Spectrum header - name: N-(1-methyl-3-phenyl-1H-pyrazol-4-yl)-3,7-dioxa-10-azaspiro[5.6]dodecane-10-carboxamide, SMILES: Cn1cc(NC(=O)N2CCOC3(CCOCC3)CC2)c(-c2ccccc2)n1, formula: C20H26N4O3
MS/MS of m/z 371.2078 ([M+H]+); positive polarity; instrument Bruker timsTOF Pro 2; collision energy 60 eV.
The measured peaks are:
132.0455 167 C8H6NO+
145.0772 139 C9H9N2+
155.0616 163 C10H7N2+
159.0564 144
167.0486 260
182.0720 999 C11H8N3+
185.0595 118
200.0829 612 C11H10N3O+
